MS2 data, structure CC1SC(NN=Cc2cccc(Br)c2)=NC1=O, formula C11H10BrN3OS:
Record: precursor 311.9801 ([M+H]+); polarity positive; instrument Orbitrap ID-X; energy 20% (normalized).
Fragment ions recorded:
131.0269 0.33; 192.9547 0.20; 210.9653 0.23; 311.9792 1.00
